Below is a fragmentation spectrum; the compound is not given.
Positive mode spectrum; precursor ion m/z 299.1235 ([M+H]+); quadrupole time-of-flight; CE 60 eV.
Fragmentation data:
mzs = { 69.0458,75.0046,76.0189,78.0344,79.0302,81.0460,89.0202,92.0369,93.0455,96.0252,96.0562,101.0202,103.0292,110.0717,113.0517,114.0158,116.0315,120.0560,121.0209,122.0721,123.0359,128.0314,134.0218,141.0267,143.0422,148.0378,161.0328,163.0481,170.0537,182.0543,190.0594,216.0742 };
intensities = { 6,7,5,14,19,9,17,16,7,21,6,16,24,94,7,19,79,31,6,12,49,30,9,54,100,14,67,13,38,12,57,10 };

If [M+H]+ is correct, the neutral compound is 299.1235 - 1.0073 = 298.1162 Da.
Searched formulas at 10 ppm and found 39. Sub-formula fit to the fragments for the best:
C9H14F4N6O -1.0 ppm, 81%
C12H13F3N6 +2.8 ppm, 99%
C9H14N8O4 +8.1 ppm, 79%
C12H13F3N6 accounts for the largest share of fragment intensity and is selected (+2.8 ppm, RDBE 8).
Here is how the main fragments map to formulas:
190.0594 C7H7F3N3+, loss of C5H7N3
161.0328 C6H4F3N2+, loss of C6H10N4
143.0422 C6H5F2N2+, loss of C6H9FN4
141.0267 C6H3F2N2+, loss of C6H11FN4
110.0717 C5H8N3+, loss of C7H6F3N3
Here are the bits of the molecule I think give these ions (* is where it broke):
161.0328 *c1nc(C)cc(C(F)(F)F)n1
Spectrum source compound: Cc1cc(C(F)(F)F)nc(N2CC(c3n[nH]c(C)n3)C2)n1, C12H13F3N6.
